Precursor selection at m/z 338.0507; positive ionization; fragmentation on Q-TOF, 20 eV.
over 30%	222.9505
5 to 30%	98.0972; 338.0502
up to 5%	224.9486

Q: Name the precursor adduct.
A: [M+H]+
Q: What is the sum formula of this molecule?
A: C14H16BrN3O2
Q: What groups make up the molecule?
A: amide; alcohol; pyridine; pyrrolidine; pyrazole; aryl bromide
Q: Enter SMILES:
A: CC1(CO)CCCN1C(=O)c1cnn2cccc(Br)c12
Q: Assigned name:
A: (1-{4-bromopyrazolo[1,5-a]pyridine-3-carbonyl}-2-methylpyrrolidin-2-yl)methanol
